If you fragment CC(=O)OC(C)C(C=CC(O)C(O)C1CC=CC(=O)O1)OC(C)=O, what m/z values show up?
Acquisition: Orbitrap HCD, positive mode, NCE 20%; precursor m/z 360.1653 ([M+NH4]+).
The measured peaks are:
abundant (30-100%): [283.1182 223.0970 205.0863 97.0649 95.0492]
less abundant (5-30%): [241.1075 187.0757 181.0864 179.0707 177.0914 163.0756 159.0806 145.0650 127.0391 117.0700 109.0650]
low abundance (0-5%): [265.1073 113.0599 111.0442 97.0285]
